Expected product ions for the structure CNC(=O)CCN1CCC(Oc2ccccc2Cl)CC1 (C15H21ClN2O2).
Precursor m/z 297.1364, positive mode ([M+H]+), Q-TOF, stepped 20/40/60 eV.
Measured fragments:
224.0843:999 297.1367:399 96.0815:127 97.0893:103 125.0160:60 131.0498:51 82.0657:51
Collision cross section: 169.1
